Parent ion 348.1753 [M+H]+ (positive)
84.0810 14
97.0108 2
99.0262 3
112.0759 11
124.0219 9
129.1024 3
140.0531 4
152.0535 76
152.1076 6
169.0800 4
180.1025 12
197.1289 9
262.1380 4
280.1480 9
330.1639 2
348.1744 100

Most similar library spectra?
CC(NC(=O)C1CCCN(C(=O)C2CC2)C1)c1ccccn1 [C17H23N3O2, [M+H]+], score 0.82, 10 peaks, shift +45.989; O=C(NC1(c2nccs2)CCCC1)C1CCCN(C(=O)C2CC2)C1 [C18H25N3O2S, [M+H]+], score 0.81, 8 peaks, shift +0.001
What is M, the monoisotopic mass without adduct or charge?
347.1667
Candidate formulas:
C18H22F5N (+2.3 ppm), C9H27FN7O2PS (+3.4 ppm), C12H24F3N3O5 (+3.5 ppm), C18H25N3O2S (+3.7 ppm); 47 CHNOPSFCl formulas within 10 ppm
Best-fit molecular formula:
C18H25N3O2S
Molecular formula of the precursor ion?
C18H26N3O2S+
Diagnostic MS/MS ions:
84.0810 = tetrahydropyridinium (piperidine type)
Give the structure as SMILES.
O=C(NCCc1nc(C2CC2)cs1)C1CCCN(C(=O)C2CC2)C1
Which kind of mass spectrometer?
Bruker timsTOF Pro 2
Energy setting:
20/40/60 eV combined
Collision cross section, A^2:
180.5
